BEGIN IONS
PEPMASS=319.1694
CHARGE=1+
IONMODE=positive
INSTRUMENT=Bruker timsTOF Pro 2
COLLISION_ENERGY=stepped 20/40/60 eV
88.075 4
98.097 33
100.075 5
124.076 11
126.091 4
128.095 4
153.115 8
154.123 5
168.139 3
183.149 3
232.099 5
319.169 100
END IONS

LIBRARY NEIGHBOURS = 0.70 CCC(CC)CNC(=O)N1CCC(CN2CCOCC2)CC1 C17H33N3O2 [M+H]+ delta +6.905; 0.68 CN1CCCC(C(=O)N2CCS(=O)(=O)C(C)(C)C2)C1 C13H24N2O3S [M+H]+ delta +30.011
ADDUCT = [M+H]+
CANDIDATE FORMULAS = C15H22N6S (-1.7 ppm), C14H26N2O4S (+2.5 ppm), C12H23FN6OS (-5.3 ppm), C14H23FN2O5 (+9.5 ppm), C7H18F4N10 (-9.7 ppm); 32 CHNOPSFCl formulas within 10 ppm
FORMULA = C14H26N2O4S
FRAGMENTS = 232.099 C10H18NO3S+; 154.123 C9H16NO+; 153.115 C9H15NO+; 128.095 C6H12N2O+; 126.091 C7H12NO+; 124.076 C7H10NO+; 100.075 C5H10NO+; 98.097 C6H12N+
DIAGNOSTIC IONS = 100.075 = methylene-morpholinium
RDBE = 3
SMILES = CCC1CN(C(=O)C(C)S(C)(=O)=O)CC1N1CCOCC1
NAME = 1-[3-ethyl-4-(morpholin-4-yl)pyrrolidin-1-yl]-2-methanesulfonylpropan-1-one
